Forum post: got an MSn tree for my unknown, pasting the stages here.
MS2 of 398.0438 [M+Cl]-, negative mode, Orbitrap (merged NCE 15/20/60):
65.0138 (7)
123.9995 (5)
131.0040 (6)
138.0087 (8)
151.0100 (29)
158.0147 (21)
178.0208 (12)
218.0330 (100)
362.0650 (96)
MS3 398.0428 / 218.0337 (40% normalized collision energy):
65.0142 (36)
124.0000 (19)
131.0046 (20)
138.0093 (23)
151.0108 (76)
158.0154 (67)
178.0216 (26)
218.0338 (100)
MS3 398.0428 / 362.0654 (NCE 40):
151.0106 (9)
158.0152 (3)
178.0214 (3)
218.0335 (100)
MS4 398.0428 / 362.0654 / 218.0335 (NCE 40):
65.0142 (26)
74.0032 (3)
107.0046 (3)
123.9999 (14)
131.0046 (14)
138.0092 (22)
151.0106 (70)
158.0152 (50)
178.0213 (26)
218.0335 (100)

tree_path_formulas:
C16H9ClF4N5O-, minus C8H5ClN2O gives C8H4F4N3-
C16H9ClF4N5O-, minus ClH gives C16H8F4N5O-, minus C8H4N2O gives C8H4F4N3-
Q: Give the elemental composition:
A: C16H9F4N5O
Q: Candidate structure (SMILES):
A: N#Cc1ccc(NC(=O)c2cc3nc(C(F)F)cc(C(F)F)n3n2)cc1
Q: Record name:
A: N-(4-cyanophenyl)-5,7-bis(difluoromethyl)pyrazolo[1,5-a]pyrimidine-2-carboxamide
